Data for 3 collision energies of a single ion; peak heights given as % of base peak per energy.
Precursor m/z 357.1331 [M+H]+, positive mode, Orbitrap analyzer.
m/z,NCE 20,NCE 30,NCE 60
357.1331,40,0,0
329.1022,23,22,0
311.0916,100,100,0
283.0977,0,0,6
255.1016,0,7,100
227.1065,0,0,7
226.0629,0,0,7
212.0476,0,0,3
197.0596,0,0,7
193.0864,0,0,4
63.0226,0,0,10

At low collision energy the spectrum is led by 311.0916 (C18H15O5+); at high energy, 255.1016 (C16H15O3+) takes over.
1. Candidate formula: C20H20O6
2. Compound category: Benzopyrans / 1-benzopyrans
3. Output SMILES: CCCc1cc2c(=O)c(-c3ccc(C(=O)OCC)o3)coc2cc1OC
